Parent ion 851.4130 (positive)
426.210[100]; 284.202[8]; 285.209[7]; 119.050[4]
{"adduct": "[2M+H]+", "neutral_mass": "425.2025", "formula": "C25H31NO3S", "fragments": "426.210 C25H32NO3S+, 284.202 C19H26NO+, 119.050 C8H7O+", "smiles": "O=C(c1cccc(CS(=O)(=O)c2ccccc2)c1)N1CCCC2(CCCCCC2)C1", "instrument": "Bruker timsTOF Pro 2", "collision_energy": "60 eV", "ccs": "289.1"}
